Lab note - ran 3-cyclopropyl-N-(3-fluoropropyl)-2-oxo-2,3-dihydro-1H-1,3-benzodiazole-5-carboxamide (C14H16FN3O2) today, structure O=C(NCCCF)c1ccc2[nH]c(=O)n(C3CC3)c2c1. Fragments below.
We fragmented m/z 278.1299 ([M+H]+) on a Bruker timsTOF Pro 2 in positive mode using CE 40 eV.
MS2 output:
ProductMz|INTENSITY
201.0667|0.507
175.0876|0.403
173.0718|0.472
160.0643|0.079
158.0476|0.056
147.0921|0.110
147.0561|0.380
145.0765|0.085
134.0482|0.733
132.0686|0.118
130.0660|0.141
130.0522|0.057
119.0610|1.000
106.0525|0.066
104.0512|0.064
CCS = 164.9
